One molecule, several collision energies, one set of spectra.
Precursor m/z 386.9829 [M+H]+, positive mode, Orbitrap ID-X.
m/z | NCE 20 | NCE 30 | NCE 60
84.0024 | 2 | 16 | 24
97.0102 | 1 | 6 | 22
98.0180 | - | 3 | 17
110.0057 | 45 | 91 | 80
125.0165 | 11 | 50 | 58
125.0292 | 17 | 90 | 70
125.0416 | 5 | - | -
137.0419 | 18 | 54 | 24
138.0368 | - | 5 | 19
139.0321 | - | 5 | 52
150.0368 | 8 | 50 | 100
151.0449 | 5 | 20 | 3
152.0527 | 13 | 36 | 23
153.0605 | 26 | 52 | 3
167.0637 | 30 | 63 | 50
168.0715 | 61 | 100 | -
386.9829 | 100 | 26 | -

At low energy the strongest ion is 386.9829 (C14H16BrN2O2S2+), but at high energy 150.0368 (C8H8NS+) outgrows it.
1. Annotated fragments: 168.0715 C8H12N2S+, 167.0637 C8H11N2S+, 153.0605 C8H11NS+, 152.0527 C8H10NS+, 151.0449 C8H9NS+, 150.0368 C8H8NS+, 138.0368 C7H8NS+, 137.0419 C8H9S+
2. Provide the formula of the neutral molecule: C14H15BrN2O2S2
3. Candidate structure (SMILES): CC(C)C(=NNS(=O)(=O)c1ccc(Br)cc1)c1cccs1
4. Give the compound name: 4-bromo-N'-[2-methyl-1-(2-thienyl)propylidene]benzenesulfonohydrazide
